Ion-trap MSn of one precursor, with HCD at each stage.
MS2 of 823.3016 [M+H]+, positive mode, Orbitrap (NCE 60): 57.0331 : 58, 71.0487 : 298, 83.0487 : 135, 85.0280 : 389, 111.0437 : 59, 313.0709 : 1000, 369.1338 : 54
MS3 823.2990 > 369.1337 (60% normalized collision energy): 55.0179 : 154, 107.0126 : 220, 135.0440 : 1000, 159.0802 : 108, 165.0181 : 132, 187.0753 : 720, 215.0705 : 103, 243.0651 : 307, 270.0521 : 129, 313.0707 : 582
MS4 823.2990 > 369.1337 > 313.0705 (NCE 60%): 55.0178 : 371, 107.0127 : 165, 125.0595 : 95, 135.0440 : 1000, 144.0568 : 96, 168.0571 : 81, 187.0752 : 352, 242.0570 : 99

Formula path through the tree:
C39H51O19+ -(C18H30O13)-> C21H21O6+ -(C4H8)-> C17H13O6+
formula	C39H50O19
class	Flavonoids / Flavonoid glycosides
np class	Shikimates and Phenylpropanoids / Flavonoids
smiles	COc1ccc(-c2oc3c(CC=C(C)C)c(OC4OC(CO)C(O)C(O)C4O)cc(O)c3c(=O)c2OC2OC(C)C(O)C(O)C2OC2OC(C)C(O)C(O)C2O)cc1
name	Epimedin C
main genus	Epimedium
